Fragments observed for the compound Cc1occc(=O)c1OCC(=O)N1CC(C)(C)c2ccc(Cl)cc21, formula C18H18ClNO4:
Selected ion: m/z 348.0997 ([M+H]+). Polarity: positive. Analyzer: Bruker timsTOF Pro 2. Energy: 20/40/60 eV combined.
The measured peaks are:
109.0289 : 6
139.0395 : 100
167.0344 : 63
Collision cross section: 182.3
